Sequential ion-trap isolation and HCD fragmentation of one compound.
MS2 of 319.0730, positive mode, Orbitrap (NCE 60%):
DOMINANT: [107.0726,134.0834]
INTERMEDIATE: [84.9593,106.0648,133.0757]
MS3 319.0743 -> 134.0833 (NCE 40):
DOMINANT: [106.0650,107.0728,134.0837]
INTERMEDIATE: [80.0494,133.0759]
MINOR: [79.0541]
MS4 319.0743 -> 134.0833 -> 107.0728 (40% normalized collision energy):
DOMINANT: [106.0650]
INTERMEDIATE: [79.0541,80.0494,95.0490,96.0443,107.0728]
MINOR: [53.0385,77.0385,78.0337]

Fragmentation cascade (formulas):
C15H15N2O4S+ -(C7H5O4S)-> C8H10N2+ -(CHN)-> C7H9N+
Adduct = [M+H]+
Formula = C15H14N2O4S
Smiles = O=S(=O)(Nc1cnc2c(c1)CCC2)c1cccc2c1OCO2
